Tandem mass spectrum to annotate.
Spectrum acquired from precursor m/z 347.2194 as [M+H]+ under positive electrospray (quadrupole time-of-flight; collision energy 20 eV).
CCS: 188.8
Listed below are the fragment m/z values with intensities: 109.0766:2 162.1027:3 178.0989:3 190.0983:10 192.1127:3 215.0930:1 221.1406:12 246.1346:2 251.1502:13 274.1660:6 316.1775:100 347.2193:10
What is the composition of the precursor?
C17H27N6O2+
Dominant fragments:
316.1775 C16H22N5O2+; 274.1660 C14H20N5O+; 251.1502 C12H19N4O2+; 221.1406 C11H17N4O+; 190.0983 C10H12N3O+
Write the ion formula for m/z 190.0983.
C10H12N3O+
Molecular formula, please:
C17H26N6O2
RDB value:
8
Q: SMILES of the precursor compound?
Cc1c(C2C(NCc3noc(C(C)(C)C)n3)CC(=O)N2C)cnn1C
